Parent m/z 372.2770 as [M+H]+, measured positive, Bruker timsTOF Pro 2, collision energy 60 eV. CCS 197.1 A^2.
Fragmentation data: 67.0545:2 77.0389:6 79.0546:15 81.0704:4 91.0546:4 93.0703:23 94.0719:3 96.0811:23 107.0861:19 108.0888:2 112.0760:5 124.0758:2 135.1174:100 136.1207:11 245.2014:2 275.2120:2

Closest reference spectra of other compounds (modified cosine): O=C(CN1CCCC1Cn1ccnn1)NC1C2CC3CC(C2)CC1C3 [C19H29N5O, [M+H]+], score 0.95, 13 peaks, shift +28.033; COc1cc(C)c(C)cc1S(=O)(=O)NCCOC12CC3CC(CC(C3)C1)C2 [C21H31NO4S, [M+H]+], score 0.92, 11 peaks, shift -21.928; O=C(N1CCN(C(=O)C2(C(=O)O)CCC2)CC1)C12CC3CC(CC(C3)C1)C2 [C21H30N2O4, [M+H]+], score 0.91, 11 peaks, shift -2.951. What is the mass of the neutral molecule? 371.2685. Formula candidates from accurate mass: C18H34FN5O2 (+0.2 ppm), C19H38N3O2P (-1.2 ppm), C21H33N5O (+3.3 ppm), C20H37NO5 (+6.9 ppm), C13H32F3N9 (-9.6 ppm); 11 CHNOPSFCl formulas within 10 ppm. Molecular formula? C21H33N5O. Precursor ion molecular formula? C21H34N5O+. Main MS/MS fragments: 135.1174 C10H15+; 112.0760 C6H10NO+; 107.0861 C8H11+; 96.0811 C6H10N+; 93.0703 C7H9+; 81.0704 C6H9+; 79.0546 C6H7+; 77.0389 C6H5+. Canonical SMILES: C1CCC(Cn2nc(C)nc2C)N1CC(=O)NC1C2CC3CC(C2)CC1C3.
